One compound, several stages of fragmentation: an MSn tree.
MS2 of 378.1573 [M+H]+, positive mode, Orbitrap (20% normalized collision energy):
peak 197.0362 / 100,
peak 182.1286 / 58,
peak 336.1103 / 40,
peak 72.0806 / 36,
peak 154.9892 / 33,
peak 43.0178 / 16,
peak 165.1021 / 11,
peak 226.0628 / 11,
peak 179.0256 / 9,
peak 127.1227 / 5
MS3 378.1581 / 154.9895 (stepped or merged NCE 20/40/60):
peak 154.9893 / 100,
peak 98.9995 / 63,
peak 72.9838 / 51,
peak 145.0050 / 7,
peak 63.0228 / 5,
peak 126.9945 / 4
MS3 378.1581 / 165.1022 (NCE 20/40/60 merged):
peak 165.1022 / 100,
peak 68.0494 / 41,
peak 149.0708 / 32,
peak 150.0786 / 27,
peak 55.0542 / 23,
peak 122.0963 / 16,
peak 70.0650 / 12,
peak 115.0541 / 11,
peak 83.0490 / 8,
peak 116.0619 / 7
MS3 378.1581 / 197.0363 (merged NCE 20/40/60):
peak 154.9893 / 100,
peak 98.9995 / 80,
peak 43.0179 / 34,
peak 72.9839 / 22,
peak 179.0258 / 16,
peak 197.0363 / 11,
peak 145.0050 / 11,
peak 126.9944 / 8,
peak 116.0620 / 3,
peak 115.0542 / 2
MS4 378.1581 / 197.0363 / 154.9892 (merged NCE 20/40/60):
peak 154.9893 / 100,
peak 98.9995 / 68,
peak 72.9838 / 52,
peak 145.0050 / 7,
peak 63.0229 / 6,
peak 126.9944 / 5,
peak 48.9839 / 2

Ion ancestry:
C19H25ClN3O3+, minus C12H21N3O gives C7H4ClO2+
C19H25ClN3O3+, minus C10H12ClNO2 gives C9H13N2O+
C19H25ClN3O3+, minus C9H15N3O gives C10H10ClO2+, minus C3H6 gives C7H4ClO2+
{"formula": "C19H24ClN3O3", "smiles": "CC(C)Oc1ccc(Cl)cc1C(=O)NC(c1nc(C2CC2)no1)C(C)C"}
